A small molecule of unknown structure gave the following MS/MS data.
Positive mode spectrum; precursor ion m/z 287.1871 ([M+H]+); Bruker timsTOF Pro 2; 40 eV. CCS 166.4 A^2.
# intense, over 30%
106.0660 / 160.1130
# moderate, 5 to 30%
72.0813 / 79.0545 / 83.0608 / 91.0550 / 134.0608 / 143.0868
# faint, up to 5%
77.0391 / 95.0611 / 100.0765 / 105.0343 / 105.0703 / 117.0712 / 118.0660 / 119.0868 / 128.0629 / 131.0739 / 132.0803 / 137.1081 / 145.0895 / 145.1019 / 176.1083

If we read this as [M+H]+, the neutral should be 287.1871 - 1.0073 = 286.1798 Da.
10 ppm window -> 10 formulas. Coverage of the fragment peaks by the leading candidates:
C16H22N4O +1.6 ppm, 99%
C13H23FN4O2 -2.4 ppm, 71%
C14H27N2O2P -4.2 ppm, 71%
C9H19FN10 +7.0 ppm, 90%
Discriminating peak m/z 134.0608: C16H22N4O explains as C8H8NO+; C9H19FN10 has no candidate.
Given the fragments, C16H22N4O is the most plausible formula (+1.6 ppm; RDBE 8).
MS2 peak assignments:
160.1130 C11H14N+, loss of C5H9N3O
143.0868 C11H11+, loss of C5H12N4O
134.0608 C8H8NO+, loss of C8H15N3
118.0660 C8H8N+, loss of C8H15N3O
106.0660 C7H8N+, loss of C9H15N3O
91.0550 C7H7+, loss of C9H16N4O; benzyl/tropylium
83.0608 C4H7N2+, loss of C12H16N2O
79.0545 C6H7+, loss of C10H16N4O
72.0813 C4H10N+, loss of C12H13N3O
Portions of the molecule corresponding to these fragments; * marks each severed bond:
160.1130 *C(NC(C)C(*)C)c1ccccc1
134.0608 *C(C(N)=O)c1ccccc1
106.0660 *NC(*)c1ccccc1
91.0550 *C(*)c1ccccc1
All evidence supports C16H22N4O with the connectivity Cc1cnn(C(C)C(C)NC(C(N)=O)c2ccccc2)c1.
